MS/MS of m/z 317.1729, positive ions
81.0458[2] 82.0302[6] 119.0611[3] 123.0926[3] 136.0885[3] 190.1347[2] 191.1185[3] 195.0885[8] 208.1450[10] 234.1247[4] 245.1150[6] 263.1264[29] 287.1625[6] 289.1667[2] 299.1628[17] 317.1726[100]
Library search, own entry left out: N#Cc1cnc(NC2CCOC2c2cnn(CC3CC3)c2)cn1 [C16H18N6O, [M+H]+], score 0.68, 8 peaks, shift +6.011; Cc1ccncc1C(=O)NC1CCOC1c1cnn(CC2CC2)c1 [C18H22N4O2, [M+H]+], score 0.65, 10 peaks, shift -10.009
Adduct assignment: [M+H]+
Neutral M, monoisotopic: 316.1648
Formula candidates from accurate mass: C20H25FS (-1.5 ppm), C15H20N6O2 (+2.7 ppm), C9H22F2N6O4 (-4.5 ppm), C17H26F2OS (-5.1 ppm), C19H24O4 (-5.8 ppm); 33 CHNOPSFCl formulas within 10 ppm
Neutral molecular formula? C15H20N6O2
What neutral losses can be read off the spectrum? H2O (water) to 299.1628
Q: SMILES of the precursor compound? Cn1nncc1C(=O)NC1CCOC1c1cnn(CC2CC2)c1
Which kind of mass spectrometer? Bruker timsTOF Pro 2
CE: 20/40/60 eV combined
Collision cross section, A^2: 183.7
